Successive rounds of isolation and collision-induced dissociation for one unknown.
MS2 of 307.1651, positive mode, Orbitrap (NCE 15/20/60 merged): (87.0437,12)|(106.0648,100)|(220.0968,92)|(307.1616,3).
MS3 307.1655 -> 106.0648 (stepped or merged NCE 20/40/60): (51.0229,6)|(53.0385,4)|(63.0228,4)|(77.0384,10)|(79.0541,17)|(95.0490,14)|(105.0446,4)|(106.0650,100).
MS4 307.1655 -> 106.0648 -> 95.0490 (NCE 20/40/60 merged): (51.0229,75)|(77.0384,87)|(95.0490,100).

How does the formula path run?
C16H23N2O4+ -(C9H15NO4)-> C7H8N+
Precursor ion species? [M+H]+. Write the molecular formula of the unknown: C16H22N2O4. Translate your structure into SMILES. c1cc(NC(=O)CCCC(=O)O)ccc1CN1CCOCC1.
